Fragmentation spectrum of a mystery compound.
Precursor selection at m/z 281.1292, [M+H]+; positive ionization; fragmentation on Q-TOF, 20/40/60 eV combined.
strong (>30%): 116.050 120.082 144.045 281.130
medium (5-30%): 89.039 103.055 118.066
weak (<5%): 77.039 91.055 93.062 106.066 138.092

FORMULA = C17H16N2O2
SMILES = O=C(Nc1ccc(CCO)cc1)c1c[nH]c2ccccc12
NAME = N-[4-(2-hydroxyethyl)phenyl]-1H-indole-3-carboxamide
